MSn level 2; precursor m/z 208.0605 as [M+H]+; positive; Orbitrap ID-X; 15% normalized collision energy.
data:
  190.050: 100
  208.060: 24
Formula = C10H9NO4
Fragments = 190.050 C10H8NO3+
Smiles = Cc1cc(-c2oc(C)cc2C(=O)O)no1
